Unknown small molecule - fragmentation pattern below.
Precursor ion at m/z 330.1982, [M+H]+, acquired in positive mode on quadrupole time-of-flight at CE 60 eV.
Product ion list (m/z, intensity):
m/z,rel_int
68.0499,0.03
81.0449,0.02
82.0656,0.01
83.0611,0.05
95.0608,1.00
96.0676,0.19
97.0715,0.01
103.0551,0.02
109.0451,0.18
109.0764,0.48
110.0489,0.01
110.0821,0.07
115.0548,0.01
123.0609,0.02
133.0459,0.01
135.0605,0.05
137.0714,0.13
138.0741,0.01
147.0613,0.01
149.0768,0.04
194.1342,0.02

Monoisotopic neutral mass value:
329.1903
Give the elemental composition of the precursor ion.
C19H25FN3O+
Peak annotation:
149.0768 C10H10F+; 137.0714 C7H9N2O+; 135.0605 C9H8F+; 109.0764 C6H9N2+; 109.0451 C7H6F+; 95.0608 C5H7N2+; 83.0611 C4H7N2+; 68.0499 C4H6N+
What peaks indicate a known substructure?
109.0451 = fluorobenzyl
So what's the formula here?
C19H24FN3O
Rings/DBs:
9
Tentative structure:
Cn1cncc1CCC(=O)N1CCCC(c2ccc(F)cc2)CC1
